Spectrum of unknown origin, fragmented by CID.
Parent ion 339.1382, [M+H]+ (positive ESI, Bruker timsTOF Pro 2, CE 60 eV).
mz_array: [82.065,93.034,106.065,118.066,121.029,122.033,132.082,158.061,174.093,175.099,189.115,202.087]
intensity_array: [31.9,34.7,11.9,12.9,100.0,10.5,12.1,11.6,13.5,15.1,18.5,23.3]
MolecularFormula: C16H22N2O4S
Putative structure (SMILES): CCS(=O)(=O)CCNC(=O)c1ccc(N2CCCCC2=O)cc1
